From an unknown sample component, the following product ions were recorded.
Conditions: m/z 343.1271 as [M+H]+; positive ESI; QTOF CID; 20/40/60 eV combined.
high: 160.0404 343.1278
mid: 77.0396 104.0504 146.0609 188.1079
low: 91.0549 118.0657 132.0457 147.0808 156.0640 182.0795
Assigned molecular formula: C16H17F3N2O3. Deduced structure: Cc1nc2ccc(C(=O)N3CC(C(F)(F)F)OC(C)(C)C3)cc2o1.
